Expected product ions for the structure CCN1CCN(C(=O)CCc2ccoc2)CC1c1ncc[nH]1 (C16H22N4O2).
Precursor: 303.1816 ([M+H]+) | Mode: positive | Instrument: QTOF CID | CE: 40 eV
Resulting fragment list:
69.0450 (10) <C3H5N2+>; 81.0338 (12) <C5H5O+>; 83.0605 (2) <C4H7N2+>; 84.0682 (7) <C4H8N2+>; 84.0809 (16) <C5H10N+>;
95.0496 (19) <C6H7O+>; 97.0763 (7) <C5H9N2+>; 111.0927 (3) <C6H11N2+>; 112.1001 (45) <C6H12N2+>; 113.1077 (100) <C6H13N2+>;
235.1448 (25) <C13H19N2O2+>
